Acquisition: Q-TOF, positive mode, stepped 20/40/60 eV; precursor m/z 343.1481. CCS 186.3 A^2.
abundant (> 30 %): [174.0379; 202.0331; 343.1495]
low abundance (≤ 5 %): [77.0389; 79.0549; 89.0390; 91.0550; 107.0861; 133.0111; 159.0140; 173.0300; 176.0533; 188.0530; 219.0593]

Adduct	[M+H]+
Formula	C19H22N2O2S
Smiles	Cc1nc(-c2ccc(C(=O)N3CC4CCC3C(CO)C4)cc2)cs1
